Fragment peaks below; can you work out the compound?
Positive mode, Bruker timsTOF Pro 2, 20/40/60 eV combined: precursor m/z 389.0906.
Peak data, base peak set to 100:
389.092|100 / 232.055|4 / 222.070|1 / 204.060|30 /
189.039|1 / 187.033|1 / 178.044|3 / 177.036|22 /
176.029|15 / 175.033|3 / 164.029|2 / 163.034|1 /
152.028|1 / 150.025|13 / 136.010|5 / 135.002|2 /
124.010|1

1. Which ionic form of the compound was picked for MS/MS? [M+H]+
2. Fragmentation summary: 232.055 C11H10N3OS+, 178.044 C8H8N3S+, 177.036 C10H9OS+
3. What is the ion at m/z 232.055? C11H10N3OS+
4. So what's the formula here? C18H17FN4OS2
5. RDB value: 12
6. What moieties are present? amide, aniline nitrogen, thioether, benzene ring, pyrrolidine, thiophene, pyrimidine
7. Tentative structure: CSc1ccc(NC(=O)C2CCCN2c2ncnc3sccc23)cc1F
